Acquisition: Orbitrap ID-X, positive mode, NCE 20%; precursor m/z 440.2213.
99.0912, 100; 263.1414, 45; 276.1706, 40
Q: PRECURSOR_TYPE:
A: [M+H]+
Q: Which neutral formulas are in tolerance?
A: C22H26FN7O2 (+1.9 ppm), C12H33ClF2N9O2P (-2.5 ppm), C14H30FN9O4S (+3.4 ppm), C26H30FNO4 (-4.2 ppm), C21H30FN3O6 (+4.9 ppm); 61 CHNOPSFCl formulas within 5 ppm
Q: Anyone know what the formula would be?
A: C22H26FN7O2
Q: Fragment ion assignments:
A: 276.1706 C15H22N3O2+; 263.1414 C12H16FN6+; 99.0912 C5H11N2+
Q: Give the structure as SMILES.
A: COc1ccc(CCNC(=O)N2CCN(Cc3nnnn3-c3cccc(F)c3)CC2)cc1
